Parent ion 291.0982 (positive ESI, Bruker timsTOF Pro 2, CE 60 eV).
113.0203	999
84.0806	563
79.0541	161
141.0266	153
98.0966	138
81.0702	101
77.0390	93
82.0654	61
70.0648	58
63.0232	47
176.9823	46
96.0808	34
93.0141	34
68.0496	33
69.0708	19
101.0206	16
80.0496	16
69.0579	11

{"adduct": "[M+H]+", "formula": "C12H16F2N2O2S", "fragments": "113.0203 C6H3F2+; 98.0966 C6H12N+; 84.0806 C5H10N+; 81.0702 C6H9+; 79.0541 C6H7+", "smiles": "O=S(=O)(NCC1CCCCN1)c1cccc(F)c1F"}
